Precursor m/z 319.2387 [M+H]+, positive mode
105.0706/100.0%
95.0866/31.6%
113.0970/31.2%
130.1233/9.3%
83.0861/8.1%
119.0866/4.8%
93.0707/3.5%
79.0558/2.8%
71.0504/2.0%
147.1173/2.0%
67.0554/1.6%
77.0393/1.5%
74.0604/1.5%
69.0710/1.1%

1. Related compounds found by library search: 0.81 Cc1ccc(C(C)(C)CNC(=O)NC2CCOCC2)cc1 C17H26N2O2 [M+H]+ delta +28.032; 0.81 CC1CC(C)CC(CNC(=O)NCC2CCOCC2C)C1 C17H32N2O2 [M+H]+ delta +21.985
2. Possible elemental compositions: C19H30N2O2 (+2.2 ppm), C17H35O3P (-3.0 ppm), C12H27FN8O (+7.0 ppm), C17H29F3N2 (+9.9 ppm); 10 CHNOPSFCl formulas within 10 ppm
3. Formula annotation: C19H30N2O2
4. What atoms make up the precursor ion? C19H31N2O2+
5. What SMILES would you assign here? CCC1CC(NC(=O)NCc2ccccc2CC(C)C)CCO1
6. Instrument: Bruker timsTOF Pro 2
7. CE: 40 eV
8. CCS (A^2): 179.5
